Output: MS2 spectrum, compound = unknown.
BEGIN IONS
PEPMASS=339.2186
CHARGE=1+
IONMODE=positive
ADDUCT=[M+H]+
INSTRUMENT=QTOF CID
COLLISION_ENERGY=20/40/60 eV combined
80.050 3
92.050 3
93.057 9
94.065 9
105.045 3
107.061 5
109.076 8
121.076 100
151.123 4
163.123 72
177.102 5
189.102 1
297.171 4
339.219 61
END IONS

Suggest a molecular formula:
C20H26N4O
Notes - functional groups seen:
amide, aniline nitrogen, benzene ring, pyridine
Q: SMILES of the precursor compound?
CC(C)N(C)c1ccc(CNc2cccc(NC(=O)C3CC3)c2)cn1
